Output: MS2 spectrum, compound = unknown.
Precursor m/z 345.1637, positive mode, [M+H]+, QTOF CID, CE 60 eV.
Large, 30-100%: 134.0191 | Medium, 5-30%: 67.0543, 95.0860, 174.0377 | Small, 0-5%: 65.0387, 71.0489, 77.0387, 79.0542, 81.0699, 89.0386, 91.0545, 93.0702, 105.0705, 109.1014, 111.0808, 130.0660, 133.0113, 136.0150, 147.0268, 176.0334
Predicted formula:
C19H24N2O2S
Annotation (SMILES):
CCC1CC(CC(=O)NCc2nc(-c3ccccc3)cs2)CCO1
